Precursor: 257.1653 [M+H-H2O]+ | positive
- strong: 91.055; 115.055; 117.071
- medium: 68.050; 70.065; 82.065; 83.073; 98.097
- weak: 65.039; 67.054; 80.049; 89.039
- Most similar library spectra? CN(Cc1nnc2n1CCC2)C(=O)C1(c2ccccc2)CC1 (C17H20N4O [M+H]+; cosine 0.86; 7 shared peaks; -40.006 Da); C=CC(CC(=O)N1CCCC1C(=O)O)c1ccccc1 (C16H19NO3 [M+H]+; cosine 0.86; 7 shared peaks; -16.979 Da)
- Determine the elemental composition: C16H22N2O2
- Fragment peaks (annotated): 117.071 C9H9+; 115.055 C9H7+; 98.097 C6H12N+; 91.055 C7H7+; 83.073 C5H9N+; 82.065 C5H8N+; 70.065 C4H8N+; 68.050 C4H6N+
- Identify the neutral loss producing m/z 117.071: C7H12N2O
- Informative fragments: 91.055 = benzyl/tropylium
- Sum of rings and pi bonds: 7
- Structure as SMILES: CN(CC1(O)CCC1)C(=O)NC1Cc2ccccc2C1
- Instrument: Bruker timsTOF Pro 2
- Energy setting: 60 eV
- CCS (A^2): 163.8
